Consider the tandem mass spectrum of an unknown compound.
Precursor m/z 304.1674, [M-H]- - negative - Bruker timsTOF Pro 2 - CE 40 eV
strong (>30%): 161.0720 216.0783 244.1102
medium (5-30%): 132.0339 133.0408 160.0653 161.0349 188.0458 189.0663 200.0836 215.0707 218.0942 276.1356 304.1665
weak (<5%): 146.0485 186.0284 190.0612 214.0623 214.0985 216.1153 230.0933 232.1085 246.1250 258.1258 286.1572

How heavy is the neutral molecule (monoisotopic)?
305.1739
Ion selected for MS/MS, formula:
C16H22N3O3-
Which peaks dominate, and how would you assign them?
244.1102 C13H14N3O2-; 216.0783 C11H10N3O2-; 161.0720 C9H9N2O-; 160.0653 C9H8N2O-; 132.0339 C7H4N2O-
Which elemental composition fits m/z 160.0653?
C9H8N2O-
What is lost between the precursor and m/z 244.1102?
C3H8O
Q: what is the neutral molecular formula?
C16H23N3O3
Rings/DBs:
7
What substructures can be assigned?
amide; alcohol; benzene ring; imidazole
Structure, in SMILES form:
CCC(O)CN(CC)C(=O)c1ccc2c(c1)[nH]c(=O)n2CC
